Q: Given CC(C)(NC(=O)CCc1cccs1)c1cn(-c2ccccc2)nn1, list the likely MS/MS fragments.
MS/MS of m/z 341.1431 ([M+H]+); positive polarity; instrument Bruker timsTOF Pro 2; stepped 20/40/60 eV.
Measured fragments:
77.039:32[C6H5+] 91.055:3 97.011:2[C5H5S+] 104.050:58 115.055:6 116.060:3 117.058:4 130.066:3 142.066:3 143.074:43 156.081:3 157.089:6 158.097:100 186.103:13[C11H12N3+] 341.144:3[C18H21N4OS+]
